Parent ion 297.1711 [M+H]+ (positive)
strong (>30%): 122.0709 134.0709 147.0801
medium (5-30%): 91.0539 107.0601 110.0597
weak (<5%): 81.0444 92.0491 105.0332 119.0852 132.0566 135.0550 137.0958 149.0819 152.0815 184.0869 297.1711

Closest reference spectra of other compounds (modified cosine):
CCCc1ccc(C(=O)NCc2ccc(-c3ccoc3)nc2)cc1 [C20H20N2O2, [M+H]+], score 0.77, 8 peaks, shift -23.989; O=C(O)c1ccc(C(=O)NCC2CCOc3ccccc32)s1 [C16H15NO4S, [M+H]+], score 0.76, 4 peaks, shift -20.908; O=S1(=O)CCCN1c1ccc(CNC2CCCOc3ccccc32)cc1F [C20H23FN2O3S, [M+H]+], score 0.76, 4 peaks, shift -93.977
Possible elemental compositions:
C17H20N4O (+0.4 ppm), C9H22ClFN8 (-0.6 ppm), C16H24O5 (+4.9 ppm); 9 CHNOPSFCl formulas within 5 ppm
Empirical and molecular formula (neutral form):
C17H20N4O
What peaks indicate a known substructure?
91.0539 = benzyl/tropylium
Please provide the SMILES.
CC(C)c1ccc(C(=O)N2CCc3nc(N)ncc3C2)cc1
MS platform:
Orbitrap ID-X
Energy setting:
NCE 45
